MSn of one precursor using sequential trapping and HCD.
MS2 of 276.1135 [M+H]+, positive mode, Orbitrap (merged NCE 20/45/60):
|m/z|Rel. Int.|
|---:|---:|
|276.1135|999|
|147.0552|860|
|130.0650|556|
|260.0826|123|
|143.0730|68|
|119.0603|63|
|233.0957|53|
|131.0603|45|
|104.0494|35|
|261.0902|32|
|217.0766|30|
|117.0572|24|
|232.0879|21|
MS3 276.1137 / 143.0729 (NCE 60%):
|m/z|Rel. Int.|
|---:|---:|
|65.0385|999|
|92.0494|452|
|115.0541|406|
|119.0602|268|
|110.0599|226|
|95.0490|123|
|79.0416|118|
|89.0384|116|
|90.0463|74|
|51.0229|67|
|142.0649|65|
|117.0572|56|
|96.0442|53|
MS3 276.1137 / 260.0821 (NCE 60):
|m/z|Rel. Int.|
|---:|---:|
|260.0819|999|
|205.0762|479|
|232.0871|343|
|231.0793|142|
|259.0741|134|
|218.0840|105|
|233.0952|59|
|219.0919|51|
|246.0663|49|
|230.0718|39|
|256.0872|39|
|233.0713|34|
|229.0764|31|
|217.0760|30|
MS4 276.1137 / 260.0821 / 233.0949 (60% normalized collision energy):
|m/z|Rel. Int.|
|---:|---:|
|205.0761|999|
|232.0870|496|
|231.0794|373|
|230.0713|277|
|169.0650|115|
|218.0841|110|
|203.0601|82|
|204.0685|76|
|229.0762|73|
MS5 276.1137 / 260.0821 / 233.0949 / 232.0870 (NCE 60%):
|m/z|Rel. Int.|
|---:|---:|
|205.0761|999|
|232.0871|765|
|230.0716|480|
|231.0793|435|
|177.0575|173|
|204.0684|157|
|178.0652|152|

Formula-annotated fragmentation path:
C17H14N3O+, minus C7H5N2O gives C10H9N+
C17H14N3O+, minus CH4 gives C16H10N3O+
formula	C17H13N3O
smiles	Cn1cc(C=C2C(=O)Nc3cccnc32)c2ccccc21
